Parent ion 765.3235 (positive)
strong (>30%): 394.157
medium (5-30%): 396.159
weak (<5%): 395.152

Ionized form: [2M+Na]+
Empirical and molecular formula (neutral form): C20H25N3O2S
Anyone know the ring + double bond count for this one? 10
MS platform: Bruker timsTOF Pro 2
CE: 20 eV
Collision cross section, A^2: 270.8
